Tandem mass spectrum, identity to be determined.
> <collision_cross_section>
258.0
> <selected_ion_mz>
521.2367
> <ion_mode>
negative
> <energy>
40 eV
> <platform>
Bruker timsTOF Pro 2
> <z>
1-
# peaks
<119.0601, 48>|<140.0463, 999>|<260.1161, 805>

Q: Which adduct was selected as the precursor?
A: [2M-H]-
Q: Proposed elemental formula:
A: C12H15N5O2
Q: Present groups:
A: amide; imidazole; pyrazole
Q: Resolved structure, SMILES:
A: Cn1cc(C(=O)NC2CCCc3cn[nH]c32)[nH]c1=O
